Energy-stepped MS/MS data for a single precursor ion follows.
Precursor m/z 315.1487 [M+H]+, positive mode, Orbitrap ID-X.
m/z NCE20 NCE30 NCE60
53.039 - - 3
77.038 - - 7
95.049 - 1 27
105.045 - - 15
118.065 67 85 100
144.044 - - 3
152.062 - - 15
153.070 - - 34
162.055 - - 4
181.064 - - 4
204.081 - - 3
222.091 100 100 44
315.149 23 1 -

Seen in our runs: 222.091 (C15H12NO+) tops the low-energy scan, 118.065 (C8H8N+) tops the high-energy scan.
Major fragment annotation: 222.091 C15H12NO+; 153.070 C12H9+; 152.062 C12H8+; 118.065 C8H8N+. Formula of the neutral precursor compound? C21H18N2O. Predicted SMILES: CC1=Nc2ccccc2C(O)(c2ccccc2)N1c1ccccc1.
